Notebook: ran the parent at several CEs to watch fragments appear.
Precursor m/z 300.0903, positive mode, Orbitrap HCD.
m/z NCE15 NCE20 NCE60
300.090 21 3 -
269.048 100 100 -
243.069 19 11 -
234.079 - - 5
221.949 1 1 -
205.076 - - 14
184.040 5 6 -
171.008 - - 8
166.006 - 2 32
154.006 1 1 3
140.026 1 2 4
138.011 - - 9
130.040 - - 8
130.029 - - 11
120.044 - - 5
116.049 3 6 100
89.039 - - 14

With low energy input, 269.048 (C15H10ClN2O+) is the prominent product ion; with high energy input, 116.049 (C8H6N+) is.
{"adduct": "[M+H]+", "fragments": "269.048 C15H10ClN2O+, 243.069 C14H12ClN2+, 205.076 C14H9N2+, 166.006 C8H5ClNO+, 130.029 C8H4NO+, 116.049 C8H6N+, 89.039 C7H5+", "formula": "C16H14ClN3O", "smiles": "c1(NCc2ccc(C#N)cc2)ccc(Cl)cc1C(=O)NC"}
